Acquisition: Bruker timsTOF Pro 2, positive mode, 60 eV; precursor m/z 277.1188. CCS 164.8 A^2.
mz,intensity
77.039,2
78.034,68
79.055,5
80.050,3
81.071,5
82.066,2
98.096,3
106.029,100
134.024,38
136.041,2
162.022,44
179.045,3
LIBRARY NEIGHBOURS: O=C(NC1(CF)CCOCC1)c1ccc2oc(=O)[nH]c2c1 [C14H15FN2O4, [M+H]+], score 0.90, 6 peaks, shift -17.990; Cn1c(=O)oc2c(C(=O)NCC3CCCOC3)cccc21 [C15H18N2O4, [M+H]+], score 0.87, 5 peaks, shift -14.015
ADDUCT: [M+H]+
FORMULA: C14H16N2O4
FRAGMENTS: 134.024 C7H4NO2+; 106.029 C6H4NO+; 81.071 C6H9+; 79.055 C6H7+; 78.034 C5H4N+
RDBE: 8
SMILES: CC1(C)OCCC1NC(=O)c1ccc2oc(=O)[nH]c2c1
